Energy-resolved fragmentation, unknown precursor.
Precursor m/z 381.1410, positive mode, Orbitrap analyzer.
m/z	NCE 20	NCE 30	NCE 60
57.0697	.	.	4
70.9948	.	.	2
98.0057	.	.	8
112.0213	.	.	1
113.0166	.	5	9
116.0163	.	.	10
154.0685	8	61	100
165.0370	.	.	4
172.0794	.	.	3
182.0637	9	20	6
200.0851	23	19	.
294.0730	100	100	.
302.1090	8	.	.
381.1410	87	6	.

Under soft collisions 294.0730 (C13H16N3OS2+) leads; under hard collisions 154.0685 (C8H12NS+) leads.
{"adduct": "[M+H]+", "fragments": "294.0730 C13H16N3OS2+; 200.0851 C8H14N3OS+; 182.0637 C9H12NOS+; 154.0685 C8H12NS+", "formula": "C17H24N4O2S2", "smiles": "CC(C)(C)c1nc(CC(=O)Nc2nc(CN3CCOCC3)cs2)cs1"}
